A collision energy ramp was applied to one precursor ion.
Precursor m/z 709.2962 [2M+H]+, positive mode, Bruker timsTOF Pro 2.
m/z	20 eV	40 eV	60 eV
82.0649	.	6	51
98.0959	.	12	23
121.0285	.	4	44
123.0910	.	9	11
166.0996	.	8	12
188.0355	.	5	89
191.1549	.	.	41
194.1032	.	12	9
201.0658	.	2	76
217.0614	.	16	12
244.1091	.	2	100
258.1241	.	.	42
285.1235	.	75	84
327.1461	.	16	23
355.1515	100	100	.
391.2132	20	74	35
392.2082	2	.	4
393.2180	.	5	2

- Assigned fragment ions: 355.1515 C17H19N6O3+, 217.0614 C11H9N2O3+, 194.1032 C8H12N5O+, 188.0355 C10H6NO3+, 82.0649 C5H8N+
- What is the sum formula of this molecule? C17H18N6O3
- Write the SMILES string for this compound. O=C(c1cc(-c2cccc(O)c2)on1)N1CCC(Cc2nnn[nH]2)CC1
- Give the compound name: 3-(3-{4-[(1H-1,2,3,4-tetrazol-5-yl)methyl]piperidine-1-carbonyl}-1,2-oxazol-5-yl)phenol
